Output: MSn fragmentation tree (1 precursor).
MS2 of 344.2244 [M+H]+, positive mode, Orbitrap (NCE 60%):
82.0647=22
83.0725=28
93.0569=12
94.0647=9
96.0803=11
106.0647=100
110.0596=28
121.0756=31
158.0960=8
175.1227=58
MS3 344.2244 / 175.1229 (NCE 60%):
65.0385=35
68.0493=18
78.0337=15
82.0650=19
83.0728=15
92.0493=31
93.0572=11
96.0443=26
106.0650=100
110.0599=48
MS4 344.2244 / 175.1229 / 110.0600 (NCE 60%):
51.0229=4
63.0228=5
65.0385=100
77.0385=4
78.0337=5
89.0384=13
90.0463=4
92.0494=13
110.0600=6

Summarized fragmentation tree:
C19H27FN5+, minus C8H12FN3 gives C11H15N2+
formula: C19H26FN5
smiles: CC(C)c1ncnc(N(C)C2CCCN(Cc3ccccn3)C2)c1F
